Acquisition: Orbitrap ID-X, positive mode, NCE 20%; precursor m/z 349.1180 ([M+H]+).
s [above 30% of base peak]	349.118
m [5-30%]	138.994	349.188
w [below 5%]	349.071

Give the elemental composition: C20H16N2O4.
